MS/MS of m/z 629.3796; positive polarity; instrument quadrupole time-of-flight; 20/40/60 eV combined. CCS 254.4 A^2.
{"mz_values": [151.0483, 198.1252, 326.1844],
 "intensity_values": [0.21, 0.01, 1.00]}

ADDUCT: [2M+Na]+
FORMULA: C17H25N3O2
FRAGMENTS: 326.1844 C17H25N3NaO2+; 151.0483 C5H8N2NaO2+
SMILES: Cc1ccc(C2CCCCN2C(=O)NCC(=O)N(C)C)cc1
